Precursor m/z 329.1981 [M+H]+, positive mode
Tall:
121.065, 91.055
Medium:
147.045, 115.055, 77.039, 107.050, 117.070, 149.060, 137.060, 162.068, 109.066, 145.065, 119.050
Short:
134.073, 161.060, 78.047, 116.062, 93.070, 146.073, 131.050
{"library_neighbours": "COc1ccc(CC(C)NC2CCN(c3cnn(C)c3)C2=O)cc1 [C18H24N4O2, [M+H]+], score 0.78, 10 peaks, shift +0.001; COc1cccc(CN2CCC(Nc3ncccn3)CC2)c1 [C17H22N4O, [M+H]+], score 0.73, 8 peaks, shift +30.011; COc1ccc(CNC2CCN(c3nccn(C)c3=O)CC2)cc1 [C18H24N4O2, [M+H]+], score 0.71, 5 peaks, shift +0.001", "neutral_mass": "328.1899", "formula": "C18H24N4O2", "precursor_ion": "C18H25N4O2+", "fragments": "149.060 C9H9O2+; 147.045 C9H7O2+; 121.065 C8H9O+; 117.070 C9H9+; 115.055 C9H7+; 107.050 C7H7O+; 91.055 C7H7+; 77.039 C6H5+", "groups": "methoxy; secondary amine; benzene ring; pyrimidine", "smiles": "COc1ccc2c(c1)C(NCc1ccnc(N(C)C)n1)CCCO2", "instrument": "Bruker timsTOF Pro 2", "collision_energy": "60 eV", "ccs": "175.1"}
